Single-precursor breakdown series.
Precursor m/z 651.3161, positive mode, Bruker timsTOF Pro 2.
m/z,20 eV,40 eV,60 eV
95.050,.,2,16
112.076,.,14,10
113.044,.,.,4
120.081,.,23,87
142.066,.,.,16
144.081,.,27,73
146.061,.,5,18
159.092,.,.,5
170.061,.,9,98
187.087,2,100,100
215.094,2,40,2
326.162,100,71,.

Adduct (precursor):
[2M+H]+
Note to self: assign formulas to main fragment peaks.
326.162 C17H20N5O2+; 215.094 C11H11N4O+; 170.061 C11H8NO+; 146.061 C9H8NO+; 144.081 C10H10N+; 142.066 C10H8N+; 120.081 C8H10N+; 112.076 C6H10NO+
What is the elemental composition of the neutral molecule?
C17H19N5O2
Structure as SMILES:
N(C(=O)C1=CCCC1)C(C)c1ccc(-n2cc(C(N)=O)nn2)cc1
